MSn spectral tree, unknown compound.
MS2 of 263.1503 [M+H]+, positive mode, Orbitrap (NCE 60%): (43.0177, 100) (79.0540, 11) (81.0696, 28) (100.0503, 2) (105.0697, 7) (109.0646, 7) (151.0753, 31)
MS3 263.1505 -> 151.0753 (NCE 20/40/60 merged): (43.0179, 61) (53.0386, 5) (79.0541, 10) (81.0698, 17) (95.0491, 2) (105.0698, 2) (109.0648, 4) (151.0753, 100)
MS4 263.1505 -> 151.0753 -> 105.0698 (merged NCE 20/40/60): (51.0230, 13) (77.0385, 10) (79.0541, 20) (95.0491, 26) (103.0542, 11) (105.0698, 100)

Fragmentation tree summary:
C13H19N4O2+ -(C4H8N4)-> C9H11O2+ -(CH2O2)-> C8H9+
Q: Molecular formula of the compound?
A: C13H18N4O2
Q: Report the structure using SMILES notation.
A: Cc1oc(C(C)C)cc1C(=O)N(C)Cc1ncn[nH]1
